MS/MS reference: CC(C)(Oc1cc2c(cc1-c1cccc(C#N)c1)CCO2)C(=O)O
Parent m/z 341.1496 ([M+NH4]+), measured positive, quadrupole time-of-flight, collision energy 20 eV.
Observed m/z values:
#peak_mz, Rel. Int., label
237.0785, 9, C15H11NO2+
238.0866, 100, C15H12NO2+
255.1127, 7, 
260.0695, 36, C17H10NO2+
278.1173, 24, C18H16NO2+
324.1241, 16, C19H18NO4+
Collision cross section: 181.8
